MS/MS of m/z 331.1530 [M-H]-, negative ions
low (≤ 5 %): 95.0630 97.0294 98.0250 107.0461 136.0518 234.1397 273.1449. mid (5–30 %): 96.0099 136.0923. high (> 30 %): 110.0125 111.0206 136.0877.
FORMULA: C15H20N6O3
FRAGMENTS: 136.0877 C7H10N3-, 111.0206 C4H3N2O2-, 96.0099 C4H2NO2-
RDBE: 9
SMILES: CC(NC(=O)Cn1[nH]c(=O)ccc1=O)c1nnc2n1CCCCC2
INSTRUMENT: Bruker timsTOF Pro 2
COLLISION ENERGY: 40 eV
CCS: 175.6
